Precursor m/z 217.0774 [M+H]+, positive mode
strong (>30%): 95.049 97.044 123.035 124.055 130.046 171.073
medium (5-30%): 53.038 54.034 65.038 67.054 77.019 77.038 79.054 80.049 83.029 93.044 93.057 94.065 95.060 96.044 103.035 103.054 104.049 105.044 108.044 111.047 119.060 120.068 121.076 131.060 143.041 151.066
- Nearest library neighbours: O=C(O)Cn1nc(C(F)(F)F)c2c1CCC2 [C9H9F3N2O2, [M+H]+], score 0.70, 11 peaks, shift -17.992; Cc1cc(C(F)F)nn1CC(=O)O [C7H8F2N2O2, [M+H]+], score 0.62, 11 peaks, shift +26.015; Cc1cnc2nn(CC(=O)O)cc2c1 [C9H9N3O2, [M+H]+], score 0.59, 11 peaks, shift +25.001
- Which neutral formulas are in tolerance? C4H11ClF2N6 (-0.3 ppm), C12H9FN2O (+1.1 ppm), C9H10F2N2O2 (-4.2 ppm); 4 CHNOPSFCl formulas within 5 ppm
- Formula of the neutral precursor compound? C9H10F2N2O2
- What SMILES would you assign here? C(C(=O)O)n1nc(C(F)F)c2c1CCC2
- Instrument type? Orbitrap ID-X
- Energy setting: NCE 60%
